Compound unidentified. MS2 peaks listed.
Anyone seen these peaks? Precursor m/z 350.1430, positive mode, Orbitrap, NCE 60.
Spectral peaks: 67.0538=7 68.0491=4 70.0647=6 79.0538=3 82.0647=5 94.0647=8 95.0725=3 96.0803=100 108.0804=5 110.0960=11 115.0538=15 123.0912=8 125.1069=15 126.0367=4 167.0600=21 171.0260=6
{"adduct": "[M+H]+", "neutral_mass": "349.1361", "precursor_ion": "C19H20N5S+", "fragments": "96.0803 C6H10N+; 82.0647 C5H8N+; 70.0647 C4H8N+; 68.0491 C4H6N+; 67.0538 C5H7+", "formula": "C19H19N5S", "rdbe": "13", "groups": "tertiary amine; benzene ring; piperidine", "smiles": "CN1CCC(c2nnc3sc(-c4ccc5ccccc5c4)nn23)CC1"}
